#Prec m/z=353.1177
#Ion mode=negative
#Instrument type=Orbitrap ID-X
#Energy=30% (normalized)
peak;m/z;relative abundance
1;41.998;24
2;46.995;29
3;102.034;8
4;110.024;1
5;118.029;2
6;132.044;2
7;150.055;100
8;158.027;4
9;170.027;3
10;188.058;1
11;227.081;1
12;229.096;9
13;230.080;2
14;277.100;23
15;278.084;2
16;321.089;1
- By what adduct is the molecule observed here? [M-H]-
- Formula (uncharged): C16H22N2O5S
- Substructure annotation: ester; amide; methoxy; thioether; benzene ring
- 2D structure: COC(=O)C(CCSC)NC(=O)CNC(=O)c1ccc(OC)cc1
